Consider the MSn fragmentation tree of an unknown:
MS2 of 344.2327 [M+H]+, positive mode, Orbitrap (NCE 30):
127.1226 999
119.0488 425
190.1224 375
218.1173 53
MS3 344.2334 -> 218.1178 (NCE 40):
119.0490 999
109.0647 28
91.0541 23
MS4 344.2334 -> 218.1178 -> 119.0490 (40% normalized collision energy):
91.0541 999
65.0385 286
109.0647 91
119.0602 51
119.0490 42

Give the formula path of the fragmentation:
C20H30N3O2+ -(C7H14N2)-> C13H16NO2+ -(C5H9NO)-> C8H7O+
So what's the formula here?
C20H29N3O2
Tentative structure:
Cc1ccc(C(=O)NC(C(=O)N2CCN3CCCC3C2)C(C)C)cc1
